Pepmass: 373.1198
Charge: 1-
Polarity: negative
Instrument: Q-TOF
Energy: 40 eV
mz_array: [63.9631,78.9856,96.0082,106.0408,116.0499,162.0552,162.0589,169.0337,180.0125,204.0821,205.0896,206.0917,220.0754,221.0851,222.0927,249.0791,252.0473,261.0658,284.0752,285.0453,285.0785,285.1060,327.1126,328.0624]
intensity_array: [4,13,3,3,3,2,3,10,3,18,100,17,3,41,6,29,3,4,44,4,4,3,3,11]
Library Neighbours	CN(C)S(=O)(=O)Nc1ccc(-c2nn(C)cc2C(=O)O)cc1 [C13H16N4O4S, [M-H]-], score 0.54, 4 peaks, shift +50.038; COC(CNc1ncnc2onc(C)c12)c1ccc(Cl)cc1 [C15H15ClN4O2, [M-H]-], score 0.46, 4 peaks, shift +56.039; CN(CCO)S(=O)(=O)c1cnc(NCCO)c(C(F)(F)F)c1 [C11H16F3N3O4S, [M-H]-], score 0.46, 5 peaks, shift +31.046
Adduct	[M-H]-
Candidate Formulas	C15H18N8O2S (-0.7 ppm), C13H23N6O3PS (-5.1 ppm), C15H23FN4O2S2 (+6.5 ppm), C19H22N2O4S (-7.9 ppm); 121 CHNOPSFCl formulas within 10 ppm
Formula	C19H22N2O4S
Fragments	328.0624 C17H14NO4S-, 284.0752 C16H14NO2S-, 249.0791 C16H11NO2-, 222.0927 C15H12NO-, 204.0821 C15H10N-, 169.0337 C8H9O2S-, 78.9856 CH3O2S-, 63.9631 O2S-
Smiles	Cc1ccc(C(=O)NC(C(=O)N(C)C)c2ccccc2)cc1S(C)(=O)=O
Name	2-[(3-methanesulfonyl-4-methylphenyl)formamido]-N,N-dimethyl-2-phenylacetamide
